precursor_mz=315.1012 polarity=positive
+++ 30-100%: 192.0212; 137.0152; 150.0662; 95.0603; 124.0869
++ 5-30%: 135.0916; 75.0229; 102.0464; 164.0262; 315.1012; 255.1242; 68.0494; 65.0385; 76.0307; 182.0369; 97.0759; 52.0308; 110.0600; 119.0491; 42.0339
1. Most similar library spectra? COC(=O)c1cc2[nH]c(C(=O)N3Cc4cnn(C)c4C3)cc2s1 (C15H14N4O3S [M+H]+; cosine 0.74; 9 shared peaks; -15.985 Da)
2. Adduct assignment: [M+H]+
3. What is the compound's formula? C16H15ClN4O
4. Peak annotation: 192.0212 C10H7ClNO+, 164.0262 C9H7ClN+, 150.0662 C7H8N3O+, 124.0869 C6H10N3+, 97.0759 C5H9N2+, 95.0603 C5H7N2+, 42.0339 C2H4N+
5. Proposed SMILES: Cc1cc(Cl)cc2cc(C(=O)N3Cc4cnn(C)c4C3)[nH]c12
6. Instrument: Orbitrap ID-X, MSn scans merged into one pseudo-MS2
7. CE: NCE 20/30/40/60 merged
